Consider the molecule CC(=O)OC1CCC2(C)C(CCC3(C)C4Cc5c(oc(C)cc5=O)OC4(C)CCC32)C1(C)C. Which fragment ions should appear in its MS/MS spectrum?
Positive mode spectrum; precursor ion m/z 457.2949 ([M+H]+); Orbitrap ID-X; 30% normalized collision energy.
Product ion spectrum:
Big peaks (above 30% of base peak): 139.0391 [C7H7O3+] 259.2423 [C19H31+]. Mid-size peaks (5-30%): 149.1327 [C11H17+] 163.1484 [C12H19+] 203.1798 [C15H23+] 207.1021 [C12H15O3+] 397.2747 [C26H37O3+]. Small peaks (below 5%): 95.0855 [C7H11+] 109.1013 [C8H13+] 121.1012 [C9H13+] 123.1170 [C9H15+] 135.1169 [C10H15+] 137.1325 [C10H17+] 175.1485 [C13H19+] 181.0863 [C10H13O3+] 189.1638 [C14H21+] 195.1023 [C11H15O3+] 245.2272 [C18H29+] 247.1333 [C15H19O3+] 355.2281 [C23H31O3+].
